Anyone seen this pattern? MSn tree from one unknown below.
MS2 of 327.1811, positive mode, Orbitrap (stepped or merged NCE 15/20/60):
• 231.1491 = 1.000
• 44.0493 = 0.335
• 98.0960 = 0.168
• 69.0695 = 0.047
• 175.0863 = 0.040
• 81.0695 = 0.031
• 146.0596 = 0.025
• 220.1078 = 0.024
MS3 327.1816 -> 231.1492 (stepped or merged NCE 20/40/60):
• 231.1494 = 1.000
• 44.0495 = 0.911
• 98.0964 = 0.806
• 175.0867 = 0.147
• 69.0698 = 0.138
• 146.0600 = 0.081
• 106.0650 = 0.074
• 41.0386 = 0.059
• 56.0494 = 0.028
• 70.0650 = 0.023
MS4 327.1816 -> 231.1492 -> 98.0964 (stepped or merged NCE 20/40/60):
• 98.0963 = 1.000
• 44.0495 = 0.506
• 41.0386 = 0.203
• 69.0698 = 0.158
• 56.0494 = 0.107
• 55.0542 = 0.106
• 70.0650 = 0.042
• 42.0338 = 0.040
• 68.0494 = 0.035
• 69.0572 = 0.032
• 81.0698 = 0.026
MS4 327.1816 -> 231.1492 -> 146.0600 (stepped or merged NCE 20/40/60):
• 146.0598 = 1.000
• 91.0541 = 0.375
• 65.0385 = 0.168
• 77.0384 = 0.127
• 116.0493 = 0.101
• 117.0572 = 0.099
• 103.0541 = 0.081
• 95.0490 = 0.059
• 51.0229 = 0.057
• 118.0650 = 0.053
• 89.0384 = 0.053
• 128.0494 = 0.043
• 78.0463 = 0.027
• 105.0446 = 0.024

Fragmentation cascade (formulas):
C18H23N4O2+ -(C4H4N2O)-> C14H19N2O+ -(C8H7NO)-> C6H12N+
C18H23N4O2+ -(C4H4N2O)-> C14H19N2O+ -(C5H11N)-> C9H8NO+
{"adduct": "[M+H]+", "formula": "C18H22N4O2", "smiles": "c1ccnc(OCC2CCCN(C(=O)Nc3ccc(C)cc3)C2)n1"}
